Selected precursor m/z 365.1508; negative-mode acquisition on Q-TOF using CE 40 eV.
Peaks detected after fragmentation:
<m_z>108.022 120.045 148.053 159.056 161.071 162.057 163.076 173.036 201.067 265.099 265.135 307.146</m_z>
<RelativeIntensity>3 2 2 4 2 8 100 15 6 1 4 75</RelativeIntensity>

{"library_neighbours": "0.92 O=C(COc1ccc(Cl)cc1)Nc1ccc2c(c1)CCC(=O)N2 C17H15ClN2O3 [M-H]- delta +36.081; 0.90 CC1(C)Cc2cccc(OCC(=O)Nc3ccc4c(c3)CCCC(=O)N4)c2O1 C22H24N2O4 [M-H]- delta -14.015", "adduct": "[M-H]-", "formula": "C21H22N2O4", "name": "2-[(2,2-dimethyl-2,3-dihydro-1-benzofuran-7-yl)oxy]-N-(2-oxo-1,2,3,4-tetrahydroquinolin-7-yl)acetamide", "smiles": "CC1(C)Cc2cccc(OCC(=O)Nc3ccc4c(c3)NC(=O)CC4)c2O1"}
